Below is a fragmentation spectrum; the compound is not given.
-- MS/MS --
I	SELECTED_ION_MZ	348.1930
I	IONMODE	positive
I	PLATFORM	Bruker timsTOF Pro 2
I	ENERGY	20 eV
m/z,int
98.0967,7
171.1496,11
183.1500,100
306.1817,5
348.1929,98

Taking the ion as [M+H]+, the neutral mass is 348.1930 - 1.0073 = 347.1857 Da.
34 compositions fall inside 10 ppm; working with C18H25N3O4 (+3.5 ppm; RDBE 8).
Consistent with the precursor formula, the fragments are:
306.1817 C16H24N3O3+, loss of C2H2O
183.1500 C10H19N2O+, loss of C8H7NO3
171.1496 C9H19N2O+, loss of C9H7NO3
Substructure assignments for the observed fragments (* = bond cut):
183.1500 *C(C)N1CCCCCNC(=O)CC1
171.1496 *C(*)N1CCCCCNC(=O)CC1
Structure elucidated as C1CC(=O)NCCCCCN1C(C)C(=O)Nc1ccc2c(c1)OCO2; its formula is C18H25N3O4.
